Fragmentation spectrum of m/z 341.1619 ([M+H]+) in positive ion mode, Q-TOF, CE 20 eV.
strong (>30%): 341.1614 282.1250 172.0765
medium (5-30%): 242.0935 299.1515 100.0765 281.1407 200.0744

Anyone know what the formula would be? C18H20N4O3. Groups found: amide, benzene ring. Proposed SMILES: CC(=O)NC(C)(C)c1noc(Cc2nc(-c3ccccc3)oc2C)n1.
